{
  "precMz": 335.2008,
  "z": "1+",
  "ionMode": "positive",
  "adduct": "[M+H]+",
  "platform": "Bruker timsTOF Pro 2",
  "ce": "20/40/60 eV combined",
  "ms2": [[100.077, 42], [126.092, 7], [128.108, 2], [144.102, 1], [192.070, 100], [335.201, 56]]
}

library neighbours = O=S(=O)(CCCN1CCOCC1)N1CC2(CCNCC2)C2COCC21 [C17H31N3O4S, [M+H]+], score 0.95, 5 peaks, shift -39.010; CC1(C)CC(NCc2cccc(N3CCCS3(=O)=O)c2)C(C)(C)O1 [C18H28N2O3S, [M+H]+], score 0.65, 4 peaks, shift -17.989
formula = C15H30N2O4S
smiles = CC(C)(C)C1CN(S(=O)(=O)CCCN2CCOCC2)CCO1
